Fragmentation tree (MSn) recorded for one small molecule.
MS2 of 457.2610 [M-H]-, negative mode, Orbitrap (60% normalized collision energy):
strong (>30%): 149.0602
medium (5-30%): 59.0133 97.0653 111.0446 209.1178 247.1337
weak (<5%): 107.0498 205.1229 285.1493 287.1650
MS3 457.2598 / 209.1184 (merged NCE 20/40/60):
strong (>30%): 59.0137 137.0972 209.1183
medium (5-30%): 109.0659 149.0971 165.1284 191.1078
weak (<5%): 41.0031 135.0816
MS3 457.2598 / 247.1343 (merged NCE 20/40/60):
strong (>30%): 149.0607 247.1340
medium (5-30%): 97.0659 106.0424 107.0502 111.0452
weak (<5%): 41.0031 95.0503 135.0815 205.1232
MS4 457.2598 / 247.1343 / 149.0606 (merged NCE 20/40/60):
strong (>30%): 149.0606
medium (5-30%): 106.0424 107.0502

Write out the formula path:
C27H37O6-, minus C15H20O3 gives C12H17O3-
C27H37O6-, minus C12H18O3 gives C15H19O3-, minus C6H10O gives C9H9O2-
Which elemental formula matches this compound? C27H38O6
Compound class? Lipids and lipid-like molecules > Prenol lipids
Metabolite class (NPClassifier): Terpenoids; Triterpenoids; Lanostane, Tirucallane and Euphane triterpenoids
What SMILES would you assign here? OC(=O)CCC(C)C1CC(=O)C2(C)C3=C(C(=O)CC12C)C1(C)CCC(=O)C(C)(C)C1CC3O
Record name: lucidenic acid A
Most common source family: Ganodermataceae
